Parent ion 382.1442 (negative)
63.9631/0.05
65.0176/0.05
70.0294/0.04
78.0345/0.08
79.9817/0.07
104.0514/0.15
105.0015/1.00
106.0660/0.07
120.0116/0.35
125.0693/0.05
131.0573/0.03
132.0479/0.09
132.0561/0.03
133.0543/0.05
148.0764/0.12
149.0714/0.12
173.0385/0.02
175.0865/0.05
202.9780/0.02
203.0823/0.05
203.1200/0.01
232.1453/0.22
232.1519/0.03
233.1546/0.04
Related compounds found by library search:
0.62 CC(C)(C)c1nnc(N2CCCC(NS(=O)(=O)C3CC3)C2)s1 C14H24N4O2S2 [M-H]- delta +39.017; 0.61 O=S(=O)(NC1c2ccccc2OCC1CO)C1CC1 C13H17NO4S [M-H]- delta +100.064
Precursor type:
[M+HCOO]-
Formulas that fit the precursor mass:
C16H23N3O3S (0.0 ppm), C14H25F2N3S2 (+0.6 ppm), C16H20FN3O4 (+6.6 ppm), C9H23F3N5O3P (-9.1 ppm); 48 CHNOPSFCl formulas within 10 ppm
What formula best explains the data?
C16H23N3O3S
The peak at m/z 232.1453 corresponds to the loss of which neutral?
C4H6O4S
Structure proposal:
O=C(CCc1ccncc1)NC1CCN(S(=O)(=O)C2CC2)CC1
Proposed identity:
N-[1-(cyclopropanesulfonyl)piperidin-4-yl]-3-(pyridin-4-yl)propanamide
MS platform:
Bruker timsTOF Pro 2
CE:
60 eV
Collision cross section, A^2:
187.8
